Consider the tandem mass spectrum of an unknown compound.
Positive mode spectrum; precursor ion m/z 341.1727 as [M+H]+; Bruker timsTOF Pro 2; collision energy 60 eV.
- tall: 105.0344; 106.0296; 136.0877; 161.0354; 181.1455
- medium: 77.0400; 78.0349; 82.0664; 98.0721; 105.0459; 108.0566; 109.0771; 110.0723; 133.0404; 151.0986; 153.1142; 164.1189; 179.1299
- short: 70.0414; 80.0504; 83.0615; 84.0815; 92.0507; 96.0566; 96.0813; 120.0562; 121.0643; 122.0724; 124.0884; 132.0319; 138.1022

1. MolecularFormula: C17H20N6O2
2. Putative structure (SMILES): CCn1cnnc1C1CCN(C(=O)c2cc(-c3ccco3)[nH]n2)CC1
3. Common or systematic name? 4-(4-ethyl-4H-1,2,4-triazol-3-yl)-1-[5-(furan-2-yl)-1H-pyrazole-3-carbonyl]piperidine
